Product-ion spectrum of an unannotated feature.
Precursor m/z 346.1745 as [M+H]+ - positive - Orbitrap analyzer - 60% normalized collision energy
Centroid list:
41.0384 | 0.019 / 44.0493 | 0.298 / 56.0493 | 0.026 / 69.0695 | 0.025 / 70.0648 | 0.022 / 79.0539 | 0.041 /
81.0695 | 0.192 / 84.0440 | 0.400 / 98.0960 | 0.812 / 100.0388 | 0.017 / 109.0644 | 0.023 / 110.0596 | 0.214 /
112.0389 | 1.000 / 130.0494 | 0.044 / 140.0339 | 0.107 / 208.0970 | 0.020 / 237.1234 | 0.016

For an [M+H]+ ion, the uncharged species has mass 346.1745 - 1.0073 = 345.1672 Da.
At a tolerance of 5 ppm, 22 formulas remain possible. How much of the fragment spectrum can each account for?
C11H20FN9O3 -0.3 ppm, 99%
C12H24N7O3P -1.7 ppm, 99%
C13H24ClN7O2 -2.3 ppm, 99%
C18H23N3O4 -4.7 ppm, 99%
Tie-break: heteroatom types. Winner C18H23N3O4 (-4.7 ppm, RDBE 9); runner-up C11H20FN9O3 needs more element kinds.
So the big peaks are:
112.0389 C5H6NO2+, loss of C13H18N2O2
110.0596 C6H8NO+, loss of C12H16N2O3
98.0960 C6H12N+, loss of C12H12N2O4
84.0440 C4H6NO+, loss of C14H18N2O3
44.0493 C2H6N+, loss of C16H18N2O4
The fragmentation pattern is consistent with N1(C(=O)CN2C(=O)CCC2=O)CCCC(COc2ccnc(C)c2)C1, formula C18H23N3O4.
